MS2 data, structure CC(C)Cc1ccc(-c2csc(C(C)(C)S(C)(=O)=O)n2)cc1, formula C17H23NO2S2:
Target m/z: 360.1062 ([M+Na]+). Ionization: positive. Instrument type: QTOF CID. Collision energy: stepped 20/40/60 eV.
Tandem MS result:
258.131; 1.00 [C16H20NS+]
280.114; 0.50 [C16H19NNaS+]
360.106; 0.43 [C17H23NNaO2S2+]
202.069; 0.26 [C12H12NS+]
215.076; 0.25 [C13H13NS+]
102.982; 0.12 [CH4NaO2S+]
148.034; 0.08
CCS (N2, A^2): 188.9
